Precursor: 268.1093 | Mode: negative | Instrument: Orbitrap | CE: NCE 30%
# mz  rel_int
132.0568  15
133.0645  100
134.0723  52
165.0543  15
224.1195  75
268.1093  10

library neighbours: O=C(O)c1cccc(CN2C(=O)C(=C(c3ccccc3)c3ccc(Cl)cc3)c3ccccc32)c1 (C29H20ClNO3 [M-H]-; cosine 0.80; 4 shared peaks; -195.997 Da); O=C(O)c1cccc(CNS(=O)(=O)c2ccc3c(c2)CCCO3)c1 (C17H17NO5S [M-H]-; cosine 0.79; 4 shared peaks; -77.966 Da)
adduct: [M-H]-
candidate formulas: C15H15N3O2 (+0.6 ppm), C10H18F3N3S (-2.9 ppm), C9H21Cl2N5 (-3.1 ppm); 9 CHNOPSFCl formulas within 5 ppm
formula: C15H15N3O2
fragments: 224.1195 C14H14N3-, 134.0723 C7H8N3-, 133.0645 C7H7N3-, 132.0568 C7H6N3-
smiles: O=C(O)c1cccc(CNc2ncnc3c2CCC3)c1
